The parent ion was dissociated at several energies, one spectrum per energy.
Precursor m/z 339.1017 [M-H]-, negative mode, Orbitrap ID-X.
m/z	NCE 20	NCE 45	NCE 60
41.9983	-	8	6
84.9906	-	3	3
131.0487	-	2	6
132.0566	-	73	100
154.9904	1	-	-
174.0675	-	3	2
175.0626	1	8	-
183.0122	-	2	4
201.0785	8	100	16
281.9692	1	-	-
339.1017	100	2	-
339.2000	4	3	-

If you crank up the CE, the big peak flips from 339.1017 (C18H16ClN4O-) to 132.0566 (C7H6N3-).
{"formula": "C18H17ClN4O", "smiles": "C1C(NC(=O)c2ccnc3nc(C)[nH]c23)CC1c1ccc(Cl)cc1"}
